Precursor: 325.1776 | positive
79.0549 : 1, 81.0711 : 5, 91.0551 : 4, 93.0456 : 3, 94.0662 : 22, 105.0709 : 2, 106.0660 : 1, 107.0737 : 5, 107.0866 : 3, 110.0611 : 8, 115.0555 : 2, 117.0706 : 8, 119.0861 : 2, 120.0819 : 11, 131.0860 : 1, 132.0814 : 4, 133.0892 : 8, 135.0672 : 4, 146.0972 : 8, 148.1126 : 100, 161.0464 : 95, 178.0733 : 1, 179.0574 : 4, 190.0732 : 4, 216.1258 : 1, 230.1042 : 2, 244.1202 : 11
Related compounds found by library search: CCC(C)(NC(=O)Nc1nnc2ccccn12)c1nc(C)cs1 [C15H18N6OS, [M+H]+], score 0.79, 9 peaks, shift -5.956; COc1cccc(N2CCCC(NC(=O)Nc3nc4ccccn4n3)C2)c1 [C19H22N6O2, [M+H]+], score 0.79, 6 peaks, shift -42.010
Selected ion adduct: [M+H]+
Which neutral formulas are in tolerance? C19H23F3O (+0.7 ppm), C17H20N6O (+1.4 ppm), C9H21F5N6O (+1.9 ppm); 35 CHNOPSFCl formulas within 10 ppm
Neutral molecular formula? C17H20N6O
Structure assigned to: 2-(1-methyl-1H-pyrrol-2-yl)-1-{7-methyl-[1,2,4]triazolo[1,5-a]pyrimidine-2-carbonyl}piperidine
Candidate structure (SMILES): c1ccn(C)c1C1CCCCN1C(=O)c1nc2nccc(C)n2n1
Which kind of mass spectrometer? Bruker timsTOF Pro 2
Which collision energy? 40 eV
Collision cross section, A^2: 251.0
